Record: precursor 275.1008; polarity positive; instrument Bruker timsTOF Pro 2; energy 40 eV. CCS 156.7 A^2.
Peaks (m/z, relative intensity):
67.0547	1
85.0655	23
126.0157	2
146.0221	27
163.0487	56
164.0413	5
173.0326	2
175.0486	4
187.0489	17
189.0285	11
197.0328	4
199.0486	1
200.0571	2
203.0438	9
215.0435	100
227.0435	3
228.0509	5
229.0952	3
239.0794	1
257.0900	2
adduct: [M+H]+
formula: C12H13F3N2O2
groups: amide, pyridine, trifluoromethyl
smiles: CC1CCC(C(=O)Nc2cc(C(F)(F)F)ccn2)O1
name: 5-methyl-N-[4-(trifluoromethyl)pyridin-2-yl]oxolane-2-carboxamide
